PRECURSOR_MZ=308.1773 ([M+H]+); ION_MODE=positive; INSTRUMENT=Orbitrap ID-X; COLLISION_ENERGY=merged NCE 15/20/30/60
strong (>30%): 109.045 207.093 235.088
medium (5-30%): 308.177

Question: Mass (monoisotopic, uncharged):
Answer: 307.1696
Question: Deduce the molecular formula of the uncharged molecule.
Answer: C16H22FN3O2
Question: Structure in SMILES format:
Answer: CC(C)CNC(=O)CN1CCN(Cc2ccc(F)cc2)C1=O
Question: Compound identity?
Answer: 2-{3-[(4-FLUOROPHENYL)METHYL]-2-OXOIMIDAZOLIDIN-1-YL}-N-(2-METHYLPROPYL)ACETAMIDE
